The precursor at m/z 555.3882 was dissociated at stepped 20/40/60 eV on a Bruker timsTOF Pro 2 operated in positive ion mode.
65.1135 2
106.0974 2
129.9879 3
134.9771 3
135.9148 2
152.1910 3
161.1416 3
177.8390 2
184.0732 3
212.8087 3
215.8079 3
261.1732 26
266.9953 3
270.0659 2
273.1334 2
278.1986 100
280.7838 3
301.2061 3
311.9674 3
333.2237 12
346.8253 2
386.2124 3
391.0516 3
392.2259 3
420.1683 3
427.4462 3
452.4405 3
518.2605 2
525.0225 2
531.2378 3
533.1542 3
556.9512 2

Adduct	[2M+H]+
Formula	C14H23N5O
Smiles	CCc1c(C(=O)N2CC3CCCC3(N)C2)nnn1CC
